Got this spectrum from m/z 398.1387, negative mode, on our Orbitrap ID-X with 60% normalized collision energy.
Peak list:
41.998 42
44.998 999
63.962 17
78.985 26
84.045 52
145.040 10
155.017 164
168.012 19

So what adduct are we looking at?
[M+HCOO]-
Elemental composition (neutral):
C16H23N3O4S
Peaks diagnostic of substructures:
41.998 = cyanate
Structure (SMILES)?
CC(CN1CCCC1=O)NC(=O)NCc1ccc(S(C)(=O)=O)cc1
